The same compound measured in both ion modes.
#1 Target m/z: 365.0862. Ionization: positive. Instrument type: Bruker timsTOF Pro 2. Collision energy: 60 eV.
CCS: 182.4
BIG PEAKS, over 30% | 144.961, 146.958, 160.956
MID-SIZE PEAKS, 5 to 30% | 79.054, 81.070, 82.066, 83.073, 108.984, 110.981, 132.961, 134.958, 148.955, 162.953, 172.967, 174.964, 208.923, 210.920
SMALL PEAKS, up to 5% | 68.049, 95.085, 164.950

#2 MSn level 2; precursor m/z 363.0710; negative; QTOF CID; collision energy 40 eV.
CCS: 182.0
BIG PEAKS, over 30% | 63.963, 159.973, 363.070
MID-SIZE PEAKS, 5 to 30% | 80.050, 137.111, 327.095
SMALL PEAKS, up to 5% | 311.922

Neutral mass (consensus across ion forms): 364.0789 from 365.0862 as [M+H]+, 364.0783 from 363.0710 as [M-H]-
{"formula": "C15H22Cl2N2O2S", "fragments": "from the [M+H]+ precursor, 208.923 C6H3Cl2O2S+; 144.961 C6H3Cl2+; 108.984 C6H2Cl+; 83.073 C5H9N+; 81.070 C6H9+", "name": "2,4-dichloro-N-(2,2,6,6-tetramethylpiperidin-4-yl)benzene-1-sulfonamide", "smiles": "C1C(NS(=O)(=O)c2ccc(Cl)cc2Cl)CC(C)(C)NC1(C)C"}
